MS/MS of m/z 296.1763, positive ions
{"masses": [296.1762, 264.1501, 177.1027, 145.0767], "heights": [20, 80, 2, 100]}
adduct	[M+H]+
formula	C18H21N3O
fragments	264.1501 C17H18N3+; 145.0767 C9H9N2+
smiles	COC(C)c1cccc(NCc2cn3c(C)cccc3n2)c1
instrument	Bruker timsTOF Pro 2
collision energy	20 eV
ccs	170.5
